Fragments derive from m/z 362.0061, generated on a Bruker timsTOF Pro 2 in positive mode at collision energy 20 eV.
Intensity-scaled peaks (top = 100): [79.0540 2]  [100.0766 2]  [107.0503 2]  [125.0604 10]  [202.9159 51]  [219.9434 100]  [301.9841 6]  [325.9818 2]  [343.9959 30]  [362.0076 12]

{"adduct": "[M+H]+", "formula": "C13H16BrNO4S", "smiles": "Cc1csc(C(=O)NC2(CC(=O)O)CCOCC2)c1Br", "name": "2-[4-(3-bromo-4-methylthiophene-2-amido)oxan-4-yl]acetic acid"}
